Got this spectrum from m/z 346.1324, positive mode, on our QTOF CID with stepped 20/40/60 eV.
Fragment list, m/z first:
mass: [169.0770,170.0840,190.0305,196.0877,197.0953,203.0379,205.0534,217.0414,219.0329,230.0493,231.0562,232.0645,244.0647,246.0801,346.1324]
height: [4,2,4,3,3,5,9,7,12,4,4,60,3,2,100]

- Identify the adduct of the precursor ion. [M+H]+
- Formula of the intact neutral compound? C18H20ClN3O2
- Predicted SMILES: Cc1cc(Cl)c2ncc(C#N)c(N(C)CC3(O)CCOCC3)c2c1
